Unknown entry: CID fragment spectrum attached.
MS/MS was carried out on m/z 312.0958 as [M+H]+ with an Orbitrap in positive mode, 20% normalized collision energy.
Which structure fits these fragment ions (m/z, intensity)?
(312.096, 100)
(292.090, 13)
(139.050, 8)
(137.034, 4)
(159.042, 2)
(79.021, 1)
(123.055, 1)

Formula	C14H12F3N3O2
Name	2-METHOXY-N-{[4-(TRIFLUOROMETHYL)PHENYL]METHYL}PYRIMIDINE-5-CARBOXAMIDE
Smiles	COc1ncc(C(=O)NCc2ccc(C(F)(F)F)cc2)cn1
